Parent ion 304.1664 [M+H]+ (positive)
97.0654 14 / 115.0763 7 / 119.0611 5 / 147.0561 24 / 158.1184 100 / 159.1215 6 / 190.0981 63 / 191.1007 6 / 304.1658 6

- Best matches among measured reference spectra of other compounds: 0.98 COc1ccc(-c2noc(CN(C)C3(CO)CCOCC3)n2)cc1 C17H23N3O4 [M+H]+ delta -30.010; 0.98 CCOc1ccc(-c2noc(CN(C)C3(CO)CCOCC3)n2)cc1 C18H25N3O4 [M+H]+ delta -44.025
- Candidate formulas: C8H23ClFN7O2 (+1.8 ppm), C16H21N3O3 (+2.7 ppm), C16H24ClF2N (+8.5 ppm); 20 CHNOPSFCl formulas within 10 ppm
- Composition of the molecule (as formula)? C16H21N3O3
- Fragment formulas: 190.0981 C10H12N3O+; 158.1184 C8H16NO2+; 147.0561 C8H7N2O+
- SMILES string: CN(Cc1nc(-c2ccccc2)no1)C1(CO)CCOCC1
- MS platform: Bruker timsTOF Pro 2
- Collision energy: 20 eV
